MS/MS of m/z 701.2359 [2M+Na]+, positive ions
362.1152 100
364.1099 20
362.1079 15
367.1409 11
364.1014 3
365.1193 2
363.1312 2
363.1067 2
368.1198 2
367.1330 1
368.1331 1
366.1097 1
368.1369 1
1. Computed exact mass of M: 339.1237
2. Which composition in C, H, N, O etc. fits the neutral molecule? C17H22ClNO4
3. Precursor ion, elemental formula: C34H44Cl2N2NaO8+
4. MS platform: Bruker timsTOF Pro 2
5. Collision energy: 20 eV
6. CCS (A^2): 262.3
